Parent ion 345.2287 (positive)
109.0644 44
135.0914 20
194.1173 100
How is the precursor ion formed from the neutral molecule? [M+H]+. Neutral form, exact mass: 344.2212. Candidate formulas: C19H28N4O2 (+0.6 ppm), C14H31F3N4S (-2.1 ppm), C14H28F4N4O (+4.4 ppm); 15 CHNOPSFCl formulas within 5 ppm. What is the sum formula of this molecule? C19H28N4O2. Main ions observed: 194.1173 C11H16NO2+; 135.0914 C8H11N2+; 109.0644 C7H9O+. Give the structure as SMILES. Cn1nc(C2CC2)cc1CNC(=O)C1CCCCC1N1CCCC1=O. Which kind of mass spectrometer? Orbitrap ID-X. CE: 30% (normalized).
